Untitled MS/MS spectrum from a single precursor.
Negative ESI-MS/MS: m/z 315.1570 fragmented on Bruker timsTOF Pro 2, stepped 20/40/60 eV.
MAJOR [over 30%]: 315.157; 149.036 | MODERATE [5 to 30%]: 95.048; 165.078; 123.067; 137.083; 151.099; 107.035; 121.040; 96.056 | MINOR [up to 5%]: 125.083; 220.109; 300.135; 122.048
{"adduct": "[M-H]-", "formula": "C15H20N6O2", "smiles": "COc1ccc(NC(=O)C2Cn3c(C)nnc3CN2C)c(C)n1"}
